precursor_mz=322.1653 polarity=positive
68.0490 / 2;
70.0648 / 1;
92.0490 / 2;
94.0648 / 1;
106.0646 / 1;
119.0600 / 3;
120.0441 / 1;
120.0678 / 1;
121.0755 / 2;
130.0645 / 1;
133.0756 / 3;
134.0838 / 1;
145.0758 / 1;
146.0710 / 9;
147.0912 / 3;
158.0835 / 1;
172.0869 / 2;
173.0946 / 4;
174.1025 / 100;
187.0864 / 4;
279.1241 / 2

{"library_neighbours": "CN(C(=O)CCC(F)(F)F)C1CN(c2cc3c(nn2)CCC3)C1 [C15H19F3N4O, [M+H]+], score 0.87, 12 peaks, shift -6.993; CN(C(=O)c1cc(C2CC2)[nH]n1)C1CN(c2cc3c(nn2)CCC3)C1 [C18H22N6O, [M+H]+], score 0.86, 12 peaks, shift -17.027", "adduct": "[M+H]+", "formula": "C18H19N5O", "fragments": "187.0864 C11H11N2O+, 174.1025 C10H12N3+, 173.0946 C10H11N3+, 146.0710 C8H8N3+", "smiles": "c12ccccc1nc(N(C)C1CN(c3cc4c(nn3)CCC4)C1)o2", "instrument": "Orbitrap ID-X", "collision_energy": "NCE 60%"}
